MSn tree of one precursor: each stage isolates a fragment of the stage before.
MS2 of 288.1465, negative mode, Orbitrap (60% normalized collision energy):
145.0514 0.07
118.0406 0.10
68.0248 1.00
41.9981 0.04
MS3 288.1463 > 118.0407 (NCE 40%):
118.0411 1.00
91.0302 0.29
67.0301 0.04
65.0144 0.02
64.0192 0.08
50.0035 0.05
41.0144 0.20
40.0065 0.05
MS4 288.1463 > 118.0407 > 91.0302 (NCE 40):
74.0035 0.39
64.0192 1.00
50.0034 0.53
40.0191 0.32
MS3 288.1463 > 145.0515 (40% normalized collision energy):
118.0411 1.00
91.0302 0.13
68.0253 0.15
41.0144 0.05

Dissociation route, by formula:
C14H18N5O2- -(C7H13NO2)-> C7H5N4-
Ion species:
[M-H]-
What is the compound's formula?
C14H19N5O2
Canonical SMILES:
CC(C)(O)C(C)(C)NC(=O)c1ccc(-n2cncn2)nc1
